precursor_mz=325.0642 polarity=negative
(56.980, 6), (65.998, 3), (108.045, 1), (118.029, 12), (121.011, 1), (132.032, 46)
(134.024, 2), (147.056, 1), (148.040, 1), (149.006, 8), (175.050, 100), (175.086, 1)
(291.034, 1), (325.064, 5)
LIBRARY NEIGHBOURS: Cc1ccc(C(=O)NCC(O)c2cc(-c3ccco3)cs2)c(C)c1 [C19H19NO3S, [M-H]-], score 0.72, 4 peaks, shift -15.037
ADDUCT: [M-H]-
FORMULA: C17H14N2O3S
FRAGMENTS: 175.050 C9H7N2O2-; 149.006 C8H5OS-; 132.032 C7H4N2O-; 118.029 C7H4NO-
GROUPS: alcohol, benzene ring, furan, thiophene
SMILES: OC(CNc1nc2ccccc2o1)c1ccc(-c2ccco2)s1
INSTRUMENT: Orbitrap ID-X
COLLISION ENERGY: NCE 20/30/60 merged
